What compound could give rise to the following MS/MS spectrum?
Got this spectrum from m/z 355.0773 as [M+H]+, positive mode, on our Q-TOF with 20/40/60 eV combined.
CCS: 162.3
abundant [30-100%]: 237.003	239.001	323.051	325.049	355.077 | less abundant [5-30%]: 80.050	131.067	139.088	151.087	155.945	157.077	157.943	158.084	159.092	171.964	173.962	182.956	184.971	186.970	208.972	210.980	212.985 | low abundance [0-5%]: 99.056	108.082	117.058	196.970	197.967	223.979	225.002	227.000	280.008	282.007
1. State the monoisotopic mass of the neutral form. 354.0691
2. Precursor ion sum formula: C14H20BrN4O2+
3. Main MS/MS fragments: 323.051 C13H16BrN4O+, 237.003 C10H10BrN2+, 184.971 C6H6BrN2+, 158.084 C10H10N2+, 157.077 C10H9N2+, 155.945 C5H3BrN+, 151.087 C8H11N2O+, 139.088 C7H11N2O+
4. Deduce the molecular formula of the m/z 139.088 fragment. C7H11N2O+
5. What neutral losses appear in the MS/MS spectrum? CH4O (methanol) to 323.051
6. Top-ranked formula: C14H19BrN4O2
7. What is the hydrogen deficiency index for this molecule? 7
8. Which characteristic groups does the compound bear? methoxy, aniline nitrogen, urea, pyridine, piperidine, aryl bromide
9. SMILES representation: COCCN1C(=O)NC2CN(c3ncccc3Br)CCC21
